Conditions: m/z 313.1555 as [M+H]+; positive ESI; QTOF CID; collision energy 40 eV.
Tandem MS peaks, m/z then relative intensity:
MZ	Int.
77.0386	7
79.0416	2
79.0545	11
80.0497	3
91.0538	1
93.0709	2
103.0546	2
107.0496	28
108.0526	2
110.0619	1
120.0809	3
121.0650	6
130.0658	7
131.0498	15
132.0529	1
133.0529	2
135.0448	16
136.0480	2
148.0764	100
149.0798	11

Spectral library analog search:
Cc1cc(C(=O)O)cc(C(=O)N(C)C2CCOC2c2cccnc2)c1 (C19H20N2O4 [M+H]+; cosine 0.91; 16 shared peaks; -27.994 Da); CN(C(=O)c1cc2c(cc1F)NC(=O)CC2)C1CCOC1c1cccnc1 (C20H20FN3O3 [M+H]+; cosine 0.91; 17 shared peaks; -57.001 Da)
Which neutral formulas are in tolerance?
C18H20N2O3 (+2.7 ppm), C15H24ClF3O (+4.6 ppm), C12H22F2N2O5 (-4.7 ppm); 36 CHNOPSFCl formulas within 10 ppm
What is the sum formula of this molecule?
C18H20N2O3
Annotate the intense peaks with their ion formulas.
148.0764 C9H10NO+, 135.0448 C8H7O2+, 131.0498 C9H7O+, 130.0658 C9H8N+, 121.0650 C8H9O+, 107.0496 C7H7O+, 79.0545 C6H7+, 77.0386 C6H5+
Substructures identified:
amide; pyridine; furan
Translate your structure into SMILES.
CN(C(=O)c1ccoc1C1CC1)C1CCOC1c1cccnc1
